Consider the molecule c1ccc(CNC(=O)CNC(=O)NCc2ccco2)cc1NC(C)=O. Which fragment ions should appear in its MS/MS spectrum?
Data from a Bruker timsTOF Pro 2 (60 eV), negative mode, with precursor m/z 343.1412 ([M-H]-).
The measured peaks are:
Product m/z: 73.0420 92.0514 96.0456 99.0208 107.0470 119.0604 121.0771 134.0614 147.0685 149.0829 160.0875 163.0884 178.0984 202.0983 204.0798 220.1120
intensity: 13 100 4 11 4 14 96 27 20 3 4 18 76 4 3 4
CCS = 176.7
